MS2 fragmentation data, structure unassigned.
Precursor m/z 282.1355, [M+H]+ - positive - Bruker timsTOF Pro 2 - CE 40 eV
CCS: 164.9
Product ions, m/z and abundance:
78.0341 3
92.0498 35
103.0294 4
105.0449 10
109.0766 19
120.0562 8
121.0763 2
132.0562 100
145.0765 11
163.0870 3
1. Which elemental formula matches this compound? C15H15N5O
2. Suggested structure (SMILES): N#Cc1cccnc1NCCC(=O)NCc1ccccn1
3. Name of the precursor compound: 3-[(3-cyanopyridin-2-yl)amino]-N-[(pyridin-2-yl)methyl]propanamide
